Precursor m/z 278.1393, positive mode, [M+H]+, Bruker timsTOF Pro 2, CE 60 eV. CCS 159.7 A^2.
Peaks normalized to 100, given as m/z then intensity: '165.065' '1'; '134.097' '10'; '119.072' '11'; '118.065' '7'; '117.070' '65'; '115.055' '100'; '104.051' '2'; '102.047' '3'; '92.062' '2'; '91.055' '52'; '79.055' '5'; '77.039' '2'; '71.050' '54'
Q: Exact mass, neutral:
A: 277.1314
Q: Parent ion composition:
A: C15H20NO4+
Q: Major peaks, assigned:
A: 117.070 C9H9+, 115.055 C9H7+, 71.050 C4H7O+
Q: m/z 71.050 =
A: C4H7O+
Q: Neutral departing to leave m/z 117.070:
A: C6H11NO4
Q: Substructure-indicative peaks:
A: 77.039 = phenyl
Q: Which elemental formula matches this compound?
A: C15H19NO4
Q: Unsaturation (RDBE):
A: 7
Q: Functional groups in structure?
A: carboxylic acid; amide; benzene ring
Q: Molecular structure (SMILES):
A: CC(CNC(=O)C1CCCO1)(C(=O)O)c1ccccc1
Q: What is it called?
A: 2-methyl-3-{[(2S)-oxolan-2-yl]formamido}-2-phenylpropanoic acid
